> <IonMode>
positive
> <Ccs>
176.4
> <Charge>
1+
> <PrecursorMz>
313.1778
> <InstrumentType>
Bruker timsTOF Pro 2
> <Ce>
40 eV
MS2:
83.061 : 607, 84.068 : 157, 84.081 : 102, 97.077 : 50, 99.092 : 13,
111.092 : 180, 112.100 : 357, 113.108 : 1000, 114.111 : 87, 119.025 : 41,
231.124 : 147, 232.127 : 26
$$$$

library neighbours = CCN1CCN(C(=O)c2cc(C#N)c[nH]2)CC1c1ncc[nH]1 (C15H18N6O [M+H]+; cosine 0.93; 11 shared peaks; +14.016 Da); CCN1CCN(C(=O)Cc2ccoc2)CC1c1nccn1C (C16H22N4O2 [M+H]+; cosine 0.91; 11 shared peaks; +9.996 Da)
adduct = [M+H]+
candidate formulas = C16H20N6O (+2.1 ppm), C15H25ClN4O (-3.7 ppm), C11H20F4N6 (+6.3 ppm), C13H26F2N2O2S (+7.1 ppm); 31 CHNOPSFCl formulas within 10 ppm
formula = C16H20N6O
fragments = 113.108 C6H13N2+; 112.100 C6H12N2+; 83.061 C4H7N2+
smiles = CCN1CCN(C(=O)c2cc(C#N)c[nH]2)CC1c1nccn1C
